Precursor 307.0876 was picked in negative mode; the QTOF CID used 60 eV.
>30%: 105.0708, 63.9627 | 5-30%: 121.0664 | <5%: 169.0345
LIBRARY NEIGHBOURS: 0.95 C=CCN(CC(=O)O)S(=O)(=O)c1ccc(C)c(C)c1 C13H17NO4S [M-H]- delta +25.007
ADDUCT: [M-H]-
NEUTRAL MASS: 308.0943
CANDIDATE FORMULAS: C13H13F5N2O (+0.2 ppm), C13H16N4O3S (+1.8 ppm), C15H17ClF4 (-2.0 ppm), C16H18FO3P (-9.4 ppm); 56 CHNOPSFCl formulas within 10 ppm
FORMULA: C13H16N4O3S
FRAGMENTS: 169.0345 C8H9O2S-, 105.0708 C8H9-, 63.9627 O2S-
SMILES: Cc1ccc(C)c(S(=O)(=O)Nc2c(C(N)=O)n[nH]c2C)c1
